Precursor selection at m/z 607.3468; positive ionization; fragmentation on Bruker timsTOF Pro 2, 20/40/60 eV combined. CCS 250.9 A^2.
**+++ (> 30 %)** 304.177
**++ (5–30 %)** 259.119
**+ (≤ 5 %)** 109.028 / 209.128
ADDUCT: [2M+H]+
FORMULA: C15H21N5O2
PRECURSOR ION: C30H43N10O4+
FRAGMENTS: 304.177 C15H22N5O2+; 259.119 C13H15N4O2+; 109.028 C6H5O2+
GROUPS: amide, tertiary amine, furan
SMILES: Cc1cocc1C(=O)N1Cc2nnc(C)n2CC1CN(C)C
